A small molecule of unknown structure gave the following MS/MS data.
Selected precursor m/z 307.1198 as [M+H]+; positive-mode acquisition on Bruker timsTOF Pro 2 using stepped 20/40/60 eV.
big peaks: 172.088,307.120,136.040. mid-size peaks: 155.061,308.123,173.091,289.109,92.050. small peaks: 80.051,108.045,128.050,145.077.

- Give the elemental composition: C17H14N4O2
- Structure, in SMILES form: Cc1cc(=O)c(C(=O)Nc2ccc(-c3ccccn3)cn2)c[nH]1
